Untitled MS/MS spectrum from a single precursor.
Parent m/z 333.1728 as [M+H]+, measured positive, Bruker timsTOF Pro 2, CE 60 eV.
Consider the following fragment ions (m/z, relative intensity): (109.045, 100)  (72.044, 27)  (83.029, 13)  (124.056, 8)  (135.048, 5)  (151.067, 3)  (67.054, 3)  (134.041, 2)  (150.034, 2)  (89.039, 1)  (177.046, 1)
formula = C17H21FN4O2
smiles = CN(C)C(=O)N1CCC(c2nc(Cc3ccc(F)cc3)no2)CC1
